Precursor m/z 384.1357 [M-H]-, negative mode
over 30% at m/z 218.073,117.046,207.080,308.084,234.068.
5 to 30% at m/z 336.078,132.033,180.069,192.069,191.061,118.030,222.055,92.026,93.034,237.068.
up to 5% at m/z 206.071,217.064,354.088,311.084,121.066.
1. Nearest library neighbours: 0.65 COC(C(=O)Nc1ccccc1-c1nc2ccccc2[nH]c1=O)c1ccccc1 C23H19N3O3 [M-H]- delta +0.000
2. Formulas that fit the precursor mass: C23H19N3O3 (+0.9 ppm), C19H23N5S2 (+9.1 ppm), C11H25ClN7O4P (+9.2 ppm); 107 CHNOPSFCl formulas within 10 ppm
3. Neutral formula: C23H19N3O3
4. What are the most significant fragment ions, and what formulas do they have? 336.078 C21H10N3O2-, 308.084 C20H10N3O-, 234.068 C14H8N3O-, 218.073 C14H8N3-, 117.046 C7H5N2-
5. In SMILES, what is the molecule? CCOc1ccccc1C(=O)Nc1ccccc1-c1nc2ccccc2nc1O
6. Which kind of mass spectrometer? Bruker timsTOF Pro 2
7. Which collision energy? 60 eV
8. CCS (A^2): 200.0
